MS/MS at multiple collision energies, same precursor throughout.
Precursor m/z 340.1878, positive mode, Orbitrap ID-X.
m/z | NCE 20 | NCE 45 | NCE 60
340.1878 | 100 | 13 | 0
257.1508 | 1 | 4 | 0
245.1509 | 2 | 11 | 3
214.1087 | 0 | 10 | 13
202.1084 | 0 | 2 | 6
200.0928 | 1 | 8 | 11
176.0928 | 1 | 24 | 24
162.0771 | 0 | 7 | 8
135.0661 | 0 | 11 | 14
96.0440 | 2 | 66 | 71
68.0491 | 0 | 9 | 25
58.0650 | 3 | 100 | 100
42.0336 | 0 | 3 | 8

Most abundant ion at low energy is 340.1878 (C17H22N7O+); at high energy it is 58.0650 (C3H8N+).
{"adduct": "[M+H]+", "fragments": "245.1509 C12H17N6+, 214.1087 C11H12N5+, 200.0928 C10H10N5+, 176.0928 C8H10N5+, 135.0661 C6H7N4+, 96.0440 C5H6NO+, 68.0491 C4H6N+, 58.0650 C3H8N+", "formula": "C17H21N7O", "smiles": "Cc1cc(CN2CC3CN(c4ncnc5c4ncn5C)CC3C2)on1"}
